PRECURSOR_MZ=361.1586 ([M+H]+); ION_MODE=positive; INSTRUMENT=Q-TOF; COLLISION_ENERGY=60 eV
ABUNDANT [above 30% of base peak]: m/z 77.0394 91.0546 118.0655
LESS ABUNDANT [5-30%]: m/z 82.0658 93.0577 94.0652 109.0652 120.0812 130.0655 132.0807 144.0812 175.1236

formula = C19H24N2O3S
rdbe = 9
groups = methoxy; sulfonamide; benzene ring; pyridine; piperidine
smiles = COc1ccc(C)cc1S(=O)(=O)N1CCC(Cc2cccnc2)CC1
